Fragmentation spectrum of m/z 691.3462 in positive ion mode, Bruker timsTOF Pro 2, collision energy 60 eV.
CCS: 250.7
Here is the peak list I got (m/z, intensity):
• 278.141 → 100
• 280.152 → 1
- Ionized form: [2M+H]+
- Calc. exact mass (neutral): 345.1702
- Precursor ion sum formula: C38H39N14+
- Annotate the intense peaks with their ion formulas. 278.141 C16H16N5+
- formula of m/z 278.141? C16H16N5+
- MolecularFormula: C19H19N7
- Sum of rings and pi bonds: 14
- Annotated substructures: benzene ring, imidazole, pyrimidine
- Known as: 9-cyclopropyl-N-({2-[(1H-imidazol-1-yl)methyl]phenyl}methyl)-9H-purin-6-amine
- Elucidated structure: c1ccc(Cn2ccnc2)c(CNc2ncnc3c2ncn3C2CC2)c1
